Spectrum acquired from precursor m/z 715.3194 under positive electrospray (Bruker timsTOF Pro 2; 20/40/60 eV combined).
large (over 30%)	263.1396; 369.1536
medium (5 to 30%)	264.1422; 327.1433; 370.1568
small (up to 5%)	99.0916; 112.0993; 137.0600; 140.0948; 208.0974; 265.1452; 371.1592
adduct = [2M+Na]+
formula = C17H22N4O4
fragments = 369.1536 C17H22N4NaO4+; 327.1433 C15H20N4NaO3+; 263.1396 C14H19N2O3+; 208.0974 C11H14NO3+; 99.0916 C5H11N2+
smiles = c1ccc(OCC(=O)N2CCN(Cc3noc(C)n3)CC2)c(OC)c1
